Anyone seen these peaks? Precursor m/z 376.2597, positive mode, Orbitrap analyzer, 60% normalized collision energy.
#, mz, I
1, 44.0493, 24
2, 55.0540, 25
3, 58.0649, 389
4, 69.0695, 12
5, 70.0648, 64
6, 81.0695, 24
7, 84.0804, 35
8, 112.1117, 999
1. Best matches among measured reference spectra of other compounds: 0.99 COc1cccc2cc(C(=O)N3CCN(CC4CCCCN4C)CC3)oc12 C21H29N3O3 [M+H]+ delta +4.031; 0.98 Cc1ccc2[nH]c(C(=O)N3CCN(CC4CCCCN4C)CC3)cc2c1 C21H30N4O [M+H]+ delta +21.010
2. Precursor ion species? [M+H]+
3. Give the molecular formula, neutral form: C21H33N3O3
4. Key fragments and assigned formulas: 112.1117 C7H14N+; 70.0648 C4H8N+; 58.0649 C3H8N+
5. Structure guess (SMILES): COc1ccc(OC)c(CC(=O)N2CCN(CC3CCCCN3C)CC2)c1
